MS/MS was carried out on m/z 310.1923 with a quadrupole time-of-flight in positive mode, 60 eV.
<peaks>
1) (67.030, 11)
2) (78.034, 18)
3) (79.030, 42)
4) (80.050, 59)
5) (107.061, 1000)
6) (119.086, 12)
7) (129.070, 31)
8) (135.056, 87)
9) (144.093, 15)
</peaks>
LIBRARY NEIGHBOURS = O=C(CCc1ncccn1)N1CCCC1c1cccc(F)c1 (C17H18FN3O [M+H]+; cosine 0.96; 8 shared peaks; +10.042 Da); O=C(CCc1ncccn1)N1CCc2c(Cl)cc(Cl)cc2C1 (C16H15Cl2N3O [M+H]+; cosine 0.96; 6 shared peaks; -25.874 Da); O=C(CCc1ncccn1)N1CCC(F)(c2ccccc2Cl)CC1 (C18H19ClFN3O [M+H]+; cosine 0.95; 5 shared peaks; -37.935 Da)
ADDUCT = [M+H]+
FORMULA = C19H23N3O
SMILES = Cc1ccc(C2CCCN2C(=O)CCc2ncccn2)cc1C
NAME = 1-[2-(3,4-dimethylphenyl)pyrrolidin-1-yl]-3-(pyrimidin-2-yl)propan-1-one
